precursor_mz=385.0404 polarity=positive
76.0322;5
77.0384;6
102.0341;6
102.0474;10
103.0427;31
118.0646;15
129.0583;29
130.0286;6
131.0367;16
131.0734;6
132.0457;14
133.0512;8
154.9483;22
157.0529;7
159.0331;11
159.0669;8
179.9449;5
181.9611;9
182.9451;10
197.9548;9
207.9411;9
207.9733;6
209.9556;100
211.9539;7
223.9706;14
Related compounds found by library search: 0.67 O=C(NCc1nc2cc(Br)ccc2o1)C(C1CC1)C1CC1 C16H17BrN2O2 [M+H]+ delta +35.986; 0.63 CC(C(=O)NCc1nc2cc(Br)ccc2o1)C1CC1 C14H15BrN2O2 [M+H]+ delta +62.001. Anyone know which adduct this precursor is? [M+H]+. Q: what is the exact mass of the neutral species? 384.0321. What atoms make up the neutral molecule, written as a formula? C15H17BrN2O5. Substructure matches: ester, amide, methoxy, benzene ring, aryl bromide. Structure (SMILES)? C1C(OCC(=O)Nc2cc(Br)ccc2C(=O)OC)CN1C(C)=O. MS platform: Bruker timsTOF Pro 2. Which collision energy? 60 eV. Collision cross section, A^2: 188.2.
